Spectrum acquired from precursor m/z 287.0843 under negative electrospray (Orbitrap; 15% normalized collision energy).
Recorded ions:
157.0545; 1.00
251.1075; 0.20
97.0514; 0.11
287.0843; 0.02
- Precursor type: [M+Cl]-
- MolecularFormula: C10H16N6S
- Determine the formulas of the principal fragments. 251.1075 C10H15N6S-; 97.0514 C3H5N4-
- Give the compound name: cimetidine
- Best-matching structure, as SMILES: CN=C(NC#N)NCCSCc1nc[nH]c1C
